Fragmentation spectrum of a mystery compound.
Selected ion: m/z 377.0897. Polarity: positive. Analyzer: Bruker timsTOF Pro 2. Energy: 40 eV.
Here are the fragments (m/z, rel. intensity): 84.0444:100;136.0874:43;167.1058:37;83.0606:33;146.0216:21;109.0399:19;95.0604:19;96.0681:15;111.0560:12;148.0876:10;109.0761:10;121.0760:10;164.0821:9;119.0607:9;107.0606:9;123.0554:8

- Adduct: [M+H]+
- Elemental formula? C14H15F3N4O3S
- Structural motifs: sulfonamide; pyridine; pyrazole; trifluoromethyl
- Top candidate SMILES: Cn1cc(C2OCCC2NS(=O)(=O)c2ccc(C(F)(F)F)nc2)cn1
